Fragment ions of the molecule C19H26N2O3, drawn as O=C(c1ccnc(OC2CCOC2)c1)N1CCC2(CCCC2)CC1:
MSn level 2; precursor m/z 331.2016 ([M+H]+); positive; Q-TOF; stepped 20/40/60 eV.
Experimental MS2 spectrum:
78.034(4) [C5H4N+]
96.045(15) [C5H6NO+]
122.024(3) [C6H4NO2+]
124.040(3) [C6H6NO2+]
138.128(5) [C9H16N+]
166.123(3) [C10H16NO+]
261.160(100) [C15H21N2O2+]
331.202(43) [C19H27N2O3+]
